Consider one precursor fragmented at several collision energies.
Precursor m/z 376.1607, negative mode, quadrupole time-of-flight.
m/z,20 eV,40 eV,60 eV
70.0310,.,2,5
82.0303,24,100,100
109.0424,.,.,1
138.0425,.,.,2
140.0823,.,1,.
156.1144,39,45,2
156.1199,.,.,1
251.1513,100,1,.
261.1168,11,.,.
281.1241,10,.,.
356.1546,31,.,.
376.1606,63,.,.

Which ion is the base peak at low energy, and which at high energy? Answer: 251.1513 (C12H19N4O2-) and 82.0303 (C4H4NO-), respectively.
Adduct: [M-H]-
Fragments: 356.1546 C15H20F2N5O3-, 261.1168 C10H15F2N4O2-, 251.1513 C12H19N4O2-, 156.1144 C7H14N3O-, 82.0303 C4H4NO-
Formula: C15H22F3N5O3
Smiles: N(CC(F)(F)F)C(=O)NC(=O)C(C)N1CCN(Cc2cc(C)on2)CC1
